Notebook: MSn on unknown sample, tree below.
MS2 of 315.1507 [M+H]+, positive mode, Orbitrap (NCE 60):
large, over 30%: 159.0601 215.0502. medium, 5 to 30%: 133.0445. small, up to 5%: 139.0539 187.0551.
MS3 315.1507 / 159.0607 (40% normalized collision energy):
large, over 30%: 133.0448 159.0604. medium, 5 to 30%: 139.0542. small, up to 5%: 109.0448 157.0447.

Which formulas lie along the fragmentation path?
C18H20FN2O2+, minus C7H12N2O2 gives C11H8F+
- Candidate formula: C18H19FN2O2
- Any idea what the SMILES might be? O=C(c1ccc(Oc2ccc(F)cc2)cc1)N1CCCNCC1
